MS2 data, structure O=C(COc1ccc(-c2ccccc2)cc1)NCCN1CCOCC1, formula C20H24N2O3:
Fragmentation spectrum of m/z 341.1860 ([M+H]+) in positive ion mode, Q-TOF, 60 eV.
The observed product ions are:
peaks = [(70.0650, 4, "C4H8N+"), (77.0385, 5, "C6H5+"), (85.0522, 100, "C4H7NO+"), (100.0758, 26, "C5H10NO+"), (114.0915, 8, "C6H12NO+"), (115.0543, 13), (127.0543, 6), (128.0624, 5), (129.0700, 11), (141.0703, 22, "C11H9+"), (152.0625, 15, "C12H8+"), (153.0700, 34, "C12H9+"), (154.0770, 17, "C12H10+"), (155.0861, 47, "C12H11+"), (165.0703, 17, "C13H9+"), (169.0647, 7, "C12H9O+"), (170.0731, 22, "C12H10O+"), (183.0810, 51, "C13H11O+"), (193.0890, 6, "C14H11N+"), (209.0829, 4, "C14H11NO+")]
Collision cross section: 192.4
